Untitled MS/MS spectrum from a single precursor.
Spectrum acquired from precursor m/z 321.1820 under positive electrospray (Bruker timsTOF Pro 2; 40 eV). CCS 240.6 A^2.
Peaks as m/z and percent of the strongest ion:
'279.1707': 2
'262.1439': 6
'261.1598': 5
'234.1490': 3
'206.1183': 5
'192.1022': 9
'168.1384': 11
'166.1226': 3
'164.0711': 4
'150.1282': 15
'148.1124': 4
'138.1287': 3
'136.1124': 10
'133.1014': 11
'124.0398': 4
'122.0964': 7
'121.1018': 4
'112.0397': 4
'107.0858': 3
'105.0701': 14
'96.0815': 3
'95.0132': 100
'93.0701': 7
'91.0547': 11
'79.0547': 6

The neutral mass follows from [M+H]+ as 321.1820 - 1.0073 = 320.1747 Da.
For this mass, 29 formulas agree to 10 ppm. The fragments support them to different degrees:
C10H24N8O2S +1.3 ppm, 94%
C17H24N2O4 +3.5 ppm, 99%
C11H25N6O3P +6.7 ppm, 94%
C12H22F2N6O2 -7.8 ppm, 88%
C10H21FN8O3 +8.3 ppm, 97%
Tied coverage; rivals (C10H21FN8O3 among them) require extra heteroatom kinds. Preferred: C17H24N2O4, +3.5 ppm, RDBE 7.
Assigned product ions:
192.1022 C11H14NO2+, loss of C6H11NO2
168.1384 C10H18NO+, loss of C7H7NO3
150.1282 C10H16N+, loss of C7H9NO4
136.1124 C9H14N+, loss of C8H11NO4
133.1014 C10H13+, loss of C7H12N2O4
105.0701 C8H9+, loss of C9H16N2O4
95.0132 C5H3O2+, loss of C12H22N2O2
93.0701 C7H9+, loss of C10H16N2O4
91.0547 C7H7+, loss of C10H18N2O4
Which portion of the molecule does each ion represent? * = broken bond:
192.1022 *C(*)C1CCCCN1C(=O)c1ccco1
168.1384 *C1CCOC(C2CCCCN2*)C1
95.0132 *C(=O)c1ccco1
ID: CC(=O)NC1CCOC(C2CCCCN2C(=O)c2ccco2)C1  FORMULA: C17H24N2O4
